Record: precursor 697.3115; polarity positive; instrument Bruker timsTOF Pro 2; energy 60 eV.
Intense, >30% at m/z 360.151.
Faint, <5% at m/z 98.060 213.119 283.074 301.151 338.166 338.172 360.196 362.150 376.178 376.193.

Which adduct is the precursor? [2M+Na]+
What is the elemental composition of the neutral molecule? C17H21F2N3O2
Assigned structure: O=C1CCCC(C(=O)N2CCCN(c3cccc(F)c3F)CC2)N1
